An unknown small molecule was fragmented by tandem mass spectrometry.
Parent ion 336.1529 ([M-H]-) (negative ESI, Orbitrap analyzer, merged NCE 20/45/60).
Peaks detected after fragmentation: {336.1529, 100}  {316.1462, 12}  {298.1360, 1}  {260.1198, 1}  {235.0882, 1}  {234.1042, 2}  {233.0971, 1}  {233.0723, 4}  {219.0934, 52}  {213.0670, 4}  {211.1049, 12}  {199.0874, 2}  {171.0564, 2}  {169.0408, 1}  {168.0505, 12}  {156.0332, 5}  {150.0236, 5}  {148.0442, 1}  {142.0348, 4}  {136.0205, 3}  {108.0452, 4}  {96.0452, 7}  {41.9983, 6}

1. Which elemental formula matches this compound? C17H21F2N3O2
2. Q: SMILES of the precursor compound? O=C1CCCC(C(=O)Nc2cc(F)c(F)cc2N2CCCCC2)N1
